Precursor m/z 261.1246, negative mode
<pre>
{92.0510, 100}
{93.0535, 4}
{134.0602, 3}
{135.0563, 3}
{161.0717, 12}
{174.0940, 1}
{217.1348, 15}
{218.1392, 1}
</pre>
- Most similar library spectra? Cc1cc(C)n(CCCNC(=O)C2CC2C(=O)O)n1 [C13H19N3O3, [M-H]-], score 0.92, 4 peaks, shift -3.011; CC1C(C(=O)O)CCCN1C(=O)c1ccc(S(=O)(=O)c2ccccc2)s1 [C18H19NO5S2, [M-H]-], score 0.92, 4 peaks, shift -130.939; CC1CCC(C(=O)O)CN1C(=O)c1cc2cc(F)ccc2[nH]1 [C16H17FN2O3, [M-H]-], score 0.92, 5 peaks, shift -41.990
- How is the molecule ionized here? [M-H]-
- Candidate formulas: C14H18N2O3 (+0.5 ppm), C12H20F2N2S (+1.3 ppm), C12H15FN6 (-9.0 ppm), C12H17F3N2O (+9.8 ppm), C14H18F4 (-9.9 ppm); 14 CHNOPSFCl formulas within 10 ppm
- Molecular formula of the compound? C14H18N2O3
- Major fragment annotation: 217.1348 C13H17N2O-; 161.0717 C9H9N2O-; 92.0510 C6H6N-
- DBE: 7
- Which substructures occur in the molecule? carboxylic acid, amide, pyridine, piperidine
- Annotation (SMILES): Cc1cncc(C(=O)N2CC(C(=O)O)CCC2C)c1
- Instrument: Bruker timsTOF Pro 2
- Which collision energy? 40 eV
- CCS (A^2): 164.8
